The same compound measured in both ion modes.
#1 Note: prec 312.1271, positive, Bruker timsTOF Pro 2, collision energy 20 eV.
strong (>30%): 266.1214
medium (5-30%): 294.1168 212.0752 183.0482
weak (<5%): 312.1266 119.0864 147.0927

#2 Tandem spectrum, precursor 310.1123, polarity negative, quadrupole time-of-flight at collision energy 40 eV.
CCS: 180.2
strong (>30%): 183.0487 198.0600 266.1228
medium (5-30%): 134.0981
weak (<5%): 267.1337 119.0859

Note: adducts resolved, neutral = 311.1198 from 312.1271 as [M+H]+, 311.1196 from 310.1123 as [M-H]-.
formula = C15H21NO4S
fragments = from the [M-H]- precursor, 266.1228 C14H20NO2S-, 198.0600 C9H12NO2S-, 183.0487 C9H11O2S-
smiles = CC(C)c1ccc(S(=O)(=O)N2CCCC(C(=O)O)C2)cc1
